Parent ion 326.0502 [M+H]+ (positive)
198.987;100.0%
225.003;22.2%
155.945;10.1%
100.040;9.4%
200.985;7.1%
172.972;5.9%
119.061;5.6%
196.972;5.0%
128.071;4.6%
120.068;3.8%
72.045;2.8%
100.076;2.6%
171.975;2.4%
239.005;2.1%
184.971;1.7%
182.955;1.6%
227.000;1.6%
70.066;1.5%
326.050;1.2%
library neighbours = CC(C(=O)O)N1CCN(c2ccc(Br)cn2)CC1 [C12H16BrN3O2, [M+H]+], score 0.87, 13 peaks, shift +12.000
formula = C13H16BrN3O2
fragments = 225.003 C9H10BrN2+; 198.987 C7H8BrN2+; 196.972 C7H6BrN2+; 172.972 C5H6BrN2+; 155.945 C5H3BrN+; 128.071 C6H10NO2+; 119.061 C7H7N2+; 100.040 C4H6NO2+
smiles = O=C1OCCC1N1CCN(c2ccc(Br)cn2)CC1
instrument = Bruker timsTOF Pro 2
collision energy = 40 eV
ccs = 162.1
